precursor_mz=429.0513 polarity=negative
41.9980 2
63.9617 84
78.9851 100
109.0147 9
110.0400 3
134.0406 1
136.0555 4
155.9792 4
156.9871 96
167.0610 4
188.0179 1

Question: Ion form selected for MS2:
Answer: [M-H]-
Question: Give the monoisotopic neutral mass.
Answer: 430.0588
Question: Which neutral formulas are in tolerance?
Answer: C18H20ClFN2O3S2 (-0.5 ppm), C12H15N8O6PS (+3.0 ppm), C12H16F2N4O9S (-4.7 ppm); 171 CHNOPSFCl formulas within 5 ppm
Question: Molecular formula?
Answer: C18H20ClFN2O3S2
Question: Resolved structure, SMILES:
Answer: CS(=O)(=O)N(CC(=O)NCCSCc1cccc(Cl)c1)c1ccc(F)cc1
Question: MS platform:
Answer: Orbitrap ID-X
Question: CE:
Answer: NCE 60%
